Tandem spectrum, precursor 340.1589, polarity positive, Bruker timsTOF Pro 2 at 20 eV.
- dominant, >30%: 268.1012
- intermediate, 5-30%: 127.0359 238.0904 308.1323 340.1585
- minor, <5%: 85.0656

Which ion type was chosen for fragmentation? [M+H]+
Proposed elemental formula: C15H19F2N5O2
Deduced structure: COCC1(C)CN(c2nnnn2Cc2ccc(F)c(F)c2)CCO1
